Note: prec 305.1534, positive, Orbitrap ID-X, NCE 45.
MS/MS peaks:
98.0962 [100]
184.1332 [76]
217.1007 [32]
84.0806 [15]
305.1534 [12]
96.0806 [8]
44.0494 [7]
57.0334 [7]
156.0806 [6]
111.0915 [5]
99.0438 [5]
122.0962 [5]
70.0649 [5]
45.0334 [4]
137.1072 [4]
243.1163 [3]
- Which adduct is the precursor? [M+H]+
- How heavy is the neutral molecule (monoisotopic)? 304.1457
- Based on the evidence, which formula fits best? C13H24N2O4S
- What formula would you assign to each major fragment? 217.1007 C9H17N2O2S+; 184.1332 C10H18NO2+; 111.0915 C6H11N2+; 98.0962 C6H12N+; 96.0806 C6H10N+; 84.0806 C5H10N+; 57.0334 C3H5O+; 44.0494 C2H6N+
- Which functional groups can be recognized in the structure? tertiary amine; sulfonamide; piperidine
- Compound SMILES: O=S(=O)(NC1CCCN(CC2COCCO2)C1)C1CC1
- Compound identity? N-{1-[(1,4-dioxan-2-yl)methyl]piperidin-3-yl}cyclopropanesulfonamide
